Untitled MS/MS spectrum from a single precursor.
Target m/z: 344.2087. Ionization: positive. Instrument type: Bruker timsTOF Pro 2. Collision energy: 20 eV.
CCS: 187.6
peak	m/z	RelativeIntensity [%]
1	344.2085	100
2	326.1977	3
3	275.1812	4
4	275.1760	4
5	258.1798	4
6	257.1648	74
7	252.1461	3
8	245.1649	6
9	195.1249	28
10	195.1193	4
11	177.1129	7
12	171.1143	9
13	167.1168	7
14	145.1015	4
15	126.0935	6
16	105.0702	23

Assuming [M+H]+, subtracting the adduct gives 344.2087 - 1.0073 = 343.2014 Da for the neutral.
For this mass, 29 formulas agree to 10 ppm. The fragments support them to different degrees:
C15H26FN5O3 -1.6 ppm, 91%
C18H25N5O2 +1.7 ppm, 93%
C13H26ClN9 +4.2 ppm, 81%
C17H29NO6 +5.6 ppm, 80%
C13H23F2N9 -8.8 ppm, 87%
Preferred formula C18H25N5O2 -- +1.7 ppm, RDBE 9, strongest fragment support.
Annotated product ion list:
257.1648 C16H21N2O+, loss of C2H5N3O
195.1249 C9H15N4O+, loss of C9H11NO
171.1143 C8H15N2O2+, loss of C10H11N3
167.1168 C9H15N2O+, loss of C9H11N3O
105.0702 C8H9+, loss of C10H17N5O2
Substructures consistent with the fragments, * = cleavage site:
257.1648 *CC1(*)CCCN(CC(=O)NCc2ccc(C)cc2)C1
195.1249 *CN1CCCC(O)(Cn2ccnn2)C1
105.0702 *Cc1ccc(C)cc1
What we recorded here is 2-{3-hydroxy-3-[(1H-1,2,3-triazol-1-yl)methyl]piperidin-1-yl}-N-[(4-methylphenyl)methyl]acetamide, with formula C18H25N5O2 and SMILES Cc1ccc(CNC(=O)CN2CCCC(O)(Cn3ccnn3)C2)cc1.
